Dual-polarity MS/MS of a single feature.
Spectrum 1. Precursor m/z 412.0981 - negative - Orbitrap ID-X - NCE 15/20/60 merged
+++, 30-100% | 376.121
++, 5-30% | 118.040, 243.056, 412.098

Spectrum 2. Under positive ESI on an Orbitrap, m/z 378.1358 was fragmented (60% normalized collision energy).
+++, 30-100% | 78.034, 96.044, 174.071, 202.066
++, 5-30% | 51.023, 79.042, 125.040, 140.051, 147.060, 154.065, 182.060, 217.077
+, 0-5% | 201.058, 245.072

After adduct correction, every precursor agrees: 377.1287 from 412.0981 as [M+Cl]-; 377.1285 from 378.1358 as [M+H]+.
1. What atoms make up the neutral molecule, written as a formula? C20H16FN5O2
2. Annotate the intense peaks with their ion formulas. from the [M+Cl]- precursor, 376.121 C20H15FN5O2-, 118.040 C6H4N3-
3. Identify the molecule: 2-(1H-1,2,3-benzotriazol-1-yl)-N-{[3-fluoro-4-(pyridin-3-yloxy)phenyl]methyl}acetamide
4. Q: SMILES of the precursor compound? O=C(Cn1nnc2ccccc21)NCc1ccc(Oc2cccnc2)c(F)c1
